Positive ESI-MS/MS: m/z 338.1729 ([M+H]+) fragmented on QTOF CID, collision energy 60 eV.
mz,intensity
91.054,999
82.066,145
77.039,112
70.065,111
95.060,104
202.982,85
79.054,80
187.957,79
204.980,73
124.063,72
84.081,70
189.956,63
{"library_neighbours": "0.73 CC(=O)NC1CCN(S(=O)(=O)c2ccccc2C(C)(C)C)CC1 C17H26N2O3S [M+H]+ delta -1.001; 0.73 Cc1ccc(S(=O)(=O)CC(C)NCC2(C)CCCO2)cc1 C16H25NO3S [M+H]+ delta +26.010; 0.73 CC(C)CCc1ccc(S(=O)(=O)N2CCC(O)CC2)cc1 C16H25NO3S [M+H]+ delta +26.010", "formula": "C17H19N7O", "diagnostic_ions": "91.054 = benzyl/tropylium, 77.039 = phenyl, 70.065 = pyrrolinium (proline/pyrrolidine immonium)", "smiles": "O=C(Cc1ccccc1)N1CCC(CNc2ccc3nnnn3n2)C1"}
